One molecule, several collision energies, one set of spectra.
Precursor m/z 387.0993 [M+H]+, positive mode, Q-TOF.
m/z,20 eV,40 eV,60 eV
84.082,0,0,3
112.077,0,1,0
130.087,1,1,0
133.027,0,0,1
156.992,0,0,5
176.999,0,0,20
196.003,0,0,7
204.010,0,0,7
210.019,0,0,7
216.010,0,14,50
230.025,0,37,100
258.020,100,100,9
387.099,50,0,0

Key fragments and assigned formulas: 258.020 C11H7F3NOS+
So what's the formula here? C17H17F3N2O3S
Report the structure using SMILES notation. CC1(C(=O)O)CCN(C(=O)CCc2nc3cc(C(F)(F)F)ccc3s2)C1
